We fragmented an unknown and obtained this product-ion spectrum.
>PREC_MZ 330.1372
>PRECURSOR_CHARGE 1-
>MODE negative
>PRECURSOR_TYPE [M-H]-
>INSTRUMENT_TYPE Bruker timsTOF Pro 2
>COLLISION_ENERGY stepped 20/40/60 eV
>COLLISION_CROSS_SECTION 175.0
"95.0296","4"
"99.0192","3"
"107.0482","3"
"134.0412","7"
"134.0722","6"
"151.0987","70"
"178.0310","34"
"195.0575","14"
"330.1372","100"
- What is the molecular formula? C16H18FN5O2
- Propose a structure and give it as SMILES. O=C(NCC(=O)N1CCCCC1c1nc[nH]n1)c1cccc(F)c1
